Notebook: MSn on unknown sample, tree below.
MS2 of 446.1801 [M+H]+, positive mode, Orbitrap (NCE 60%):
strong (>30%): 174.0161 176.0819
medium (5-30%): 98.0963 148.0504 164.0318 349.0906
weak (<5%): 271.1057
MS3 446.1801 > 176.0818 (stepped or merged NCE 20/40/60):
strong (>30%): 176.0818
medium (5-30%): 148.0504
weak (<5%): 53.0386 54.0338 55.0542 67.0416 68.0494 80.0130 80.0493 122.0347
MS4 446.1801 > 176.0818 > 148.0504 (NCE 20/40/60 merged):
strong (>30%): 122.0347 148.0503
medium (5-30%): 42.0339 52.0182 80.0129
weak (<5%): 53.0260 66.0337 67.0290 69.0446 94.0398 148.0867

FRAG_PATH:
C22H23F3N5O2+ -(C13H13F3N2O)-> C9H10N3O+ -(C2H4)-> C7H6N3O+
So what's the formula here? C22H22F3N5O2. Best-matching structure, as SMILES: O=C(c1ccc(C(F)(F)F)nc1)N1CCC(COc2ccc3nc(C4CC4)cn3n2)CC1.
